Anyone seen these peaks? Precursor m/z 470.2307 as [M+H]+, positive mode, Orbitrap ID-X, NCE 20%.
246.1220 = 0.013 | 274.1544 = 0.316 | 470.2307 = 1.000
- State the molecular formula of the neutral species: C25H32ClN5O2
- What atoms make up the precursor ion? C25H33ClN5O2+
- Annotated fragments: 274.1544 C15H20N3O2+
- Can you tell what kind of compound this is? Piperazines
- Substructures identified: tertiary amine; aniline nitrogen; benzene ring; piperazine; aryl chloride
- Proposed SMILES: CCc1nn(CCCN2CCN(c3cccc(Cl)c3)CC2)c(=O)n1CCOc1ccccc1
- State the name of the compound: nefazodone
